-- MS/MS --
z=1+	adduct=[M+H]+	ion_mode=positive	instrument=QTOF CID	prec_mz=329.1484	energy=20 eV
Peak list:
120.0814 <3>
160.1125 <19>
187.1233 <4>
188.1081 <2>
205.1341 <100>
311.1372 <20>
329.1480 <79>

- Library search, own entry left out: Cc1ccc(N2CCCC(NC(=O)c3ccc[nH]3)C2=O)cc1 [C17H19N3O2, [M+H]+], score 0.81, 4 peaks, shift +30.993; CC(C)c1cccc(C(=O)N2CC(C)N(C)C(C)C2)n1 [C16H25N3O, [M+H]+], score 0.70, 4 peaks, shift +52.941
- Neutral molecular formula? C16H19F3N2O2
- Which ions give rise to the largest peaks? 311.1372 C16H18F3N2O+, 187.1233 C12H15N2+, 160.1125 C11H14N+
- Molecular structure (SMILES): Cc1ccc(N2CCCC(NC(=O)CCC(F)(F)F)C2=O)cc1
